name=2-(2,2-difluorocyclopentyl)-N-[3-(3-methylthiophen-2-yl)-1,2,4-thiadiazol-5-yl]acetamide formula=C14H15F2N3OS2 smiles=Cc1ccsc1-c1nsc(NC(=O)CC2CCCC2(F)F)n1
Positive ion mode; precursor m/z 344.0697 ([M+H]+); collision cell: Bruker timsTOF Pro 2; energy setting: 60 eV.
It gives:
strong (30-100%):
75.002, 79.055, 85.046 [C5H6F+], 97.011 [C5H5S+], 112.022, 122.006, 123.014, 124.022, 155.994, 198.016 [C7H8N3S2+]
medium (5-30%):
77.039, 80.050, 85.012, 99.061 [C6H8F+], 114.013, 128.983, 139.033, 140.983, 165.036, 166.043 [C7H8N3S+]
